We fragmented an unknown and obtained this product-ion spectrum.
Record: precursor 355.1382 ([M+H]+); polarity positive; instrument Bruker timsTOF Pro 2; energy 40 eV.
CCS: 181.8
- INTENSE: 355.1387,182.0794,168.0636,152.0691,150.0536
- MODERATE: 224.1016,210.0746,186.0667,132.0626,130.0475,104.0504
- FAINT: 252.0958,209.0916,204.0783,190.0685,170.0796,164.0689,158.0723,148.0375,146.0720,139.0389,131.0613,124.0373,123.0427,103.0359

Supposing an [M+H]+ ion, M works out to 355.1382 - 1.0073 = 354.1309 Da.
Mass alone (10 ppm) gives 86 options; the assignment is C16H17F3N4O2, error +1.6 ppm, RDBE 9.
How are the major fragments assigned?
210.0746 C8H11F3NO2+, loss of C8H7N3
186.0667 C10H8N3O+, loss of C6H10F3NO
182.0794 C7H11F3NO+, loss of C9H7N3O
168.0636 C6H9F3NO+, loss of C10H9N3O
164.0689 C7H9F3N+, loss of C9H9N3O2
152.0691 C6H9F3N+, loss of C10H9N3O2
150.0536 C6H7F3N+, loss of C10H11N3O2
132.0626 C6H8F2N+, loss of C10H10FN3O2
Output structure O=C(Cn1cnc(-c2ccccc2)n1)N1CCCC(O)(C(F)(F)F)C1, formula C16H17F3N4O2.
